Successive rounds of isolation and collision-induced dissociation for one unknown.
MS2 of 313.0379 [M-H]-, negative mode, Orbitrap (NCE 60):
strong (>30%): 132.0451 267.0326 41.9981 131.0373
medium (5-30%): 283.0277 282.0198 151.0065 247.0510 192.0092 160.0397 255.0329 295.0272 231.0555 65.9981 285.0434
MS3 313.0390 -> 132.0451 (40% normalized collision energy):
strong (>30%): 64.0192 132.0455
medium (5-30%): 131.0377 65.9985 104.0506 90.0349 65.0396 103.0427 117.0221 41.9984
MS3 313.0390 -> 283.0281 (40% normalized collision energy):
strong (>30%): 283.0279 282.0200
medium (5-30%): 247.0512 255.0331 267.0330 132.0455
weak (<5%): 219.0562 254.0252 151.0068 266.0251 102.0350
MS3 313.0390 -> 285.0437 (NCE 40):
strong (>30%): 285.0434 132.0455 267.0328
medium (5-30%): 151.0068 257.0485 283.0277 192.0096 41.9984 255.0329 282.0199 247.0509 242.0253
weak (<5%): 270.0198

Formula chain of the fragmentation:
C16H10ClN2O3- -(CH2O)-> C15H8ClN2O2-
C16H10ClN2O3- -(CO)-> C15H10ClN2O2-
What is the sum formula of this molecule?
C16H11ClN2O3
Any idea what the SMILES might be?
O=c1[nH]c(Cc2cccc3c2OCO3)nc2cc(Cl)ccc12
